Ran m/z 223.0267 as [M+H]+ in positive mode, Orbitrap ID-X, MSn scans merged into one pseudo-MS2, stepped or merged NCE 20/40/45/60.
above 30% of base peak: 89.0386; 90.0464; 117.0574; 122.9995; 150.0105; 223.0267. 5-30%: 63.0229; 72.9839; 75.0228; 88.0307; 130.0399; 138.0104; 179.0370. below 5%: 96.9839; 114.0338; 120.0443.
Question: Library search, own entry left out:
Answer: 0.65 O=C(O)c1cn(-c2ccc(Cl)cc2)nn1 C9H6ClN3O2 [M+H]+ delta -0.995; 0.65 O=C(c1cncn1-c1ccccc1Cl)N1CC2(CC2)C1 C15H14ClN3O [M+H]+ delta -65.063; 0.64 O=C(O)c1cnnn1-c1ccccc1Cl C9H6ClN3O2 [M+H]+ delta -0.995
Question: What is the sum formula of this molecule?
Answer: C10H7ClN2O2
Question: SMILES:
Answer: O=C(O)c1cncn1-c1ccccc1Cl
Question: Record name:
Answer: 1-(2-Chlorophenyl)-1H-imidazole-5-carboxylic acid
